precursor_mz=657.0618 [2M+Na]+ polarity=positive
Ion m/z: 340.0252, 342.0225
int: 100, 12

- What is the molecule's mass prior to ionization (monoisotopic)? 317.0356
- Formula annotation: C13H13F2NO2S2
- Instrument: Bruker timsTOF Pro 2
- Energy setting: 20 eV
- CCS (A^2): 232.0
